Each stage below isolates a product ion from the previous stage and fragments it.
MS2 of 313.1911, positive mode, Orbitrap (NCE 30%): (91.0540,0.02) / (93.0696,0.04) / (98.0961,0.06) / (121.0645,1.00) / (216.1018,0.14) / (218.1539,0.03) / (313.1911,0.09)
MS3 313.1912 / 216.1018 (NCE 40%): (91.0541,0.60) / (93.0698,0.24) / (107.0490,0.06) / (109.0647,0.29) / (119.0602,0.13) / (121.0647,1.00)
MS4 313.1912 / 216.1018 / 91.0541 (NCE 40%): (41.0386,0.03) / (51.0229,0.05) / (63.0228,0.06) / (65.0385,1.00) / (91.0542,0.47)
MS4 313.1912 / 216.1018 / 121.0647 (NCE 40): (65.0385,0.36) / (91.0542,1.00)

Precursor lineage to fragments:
C19H25N2O2+, minus C6H11N gives C13H14NO2+, minus C6H7NO2 gives C7H7+
C19H25N2O2+, minus C6H11N gives C13H14NO2+, minus C5H5NO gives C8H9O+
- Precursor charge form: [M+H]+
- Write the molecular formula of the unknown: C19H24N2O2
- Canonical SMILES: COc1ccccc1CN1CCCC(COc2ccncc2)C1
